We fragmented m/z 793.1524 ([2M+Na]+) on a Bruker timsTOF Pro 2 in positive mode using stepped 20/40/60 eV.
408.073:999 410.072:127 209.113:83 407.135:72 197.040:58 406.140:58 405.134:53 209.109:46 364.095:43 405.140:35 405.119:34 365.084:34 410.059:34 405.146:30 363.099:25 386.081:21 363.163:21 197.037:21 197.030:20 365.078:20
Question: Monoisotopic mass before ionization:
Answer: 385.0818
Question: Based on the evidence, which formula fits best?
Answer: C17H20FNO4S2
Question: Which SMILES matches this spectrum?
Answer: COc1ccc(S(=O)(=O)N2CC(CO)C(c3ccsc3)C2)c(C)c1F
Question: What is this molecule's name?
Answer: [1-(3-fluoro-4-methoxy-2-methylbenzenesulfonyl)-4-(thiophen-3-yl)pyrrolidin-3-yl]methanol
